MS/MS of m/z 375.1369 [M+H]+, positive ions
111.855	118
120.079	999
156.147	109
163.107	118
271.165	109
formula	C19H22N2O4S
smiles	Cc1cc(CNC(=O)C2(O)CCc3ccccc3C2)ccc1S(N)(=O)=O
instrument	Bruker timsTOF Pro 2
collision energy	40 eV
ccs	266.7
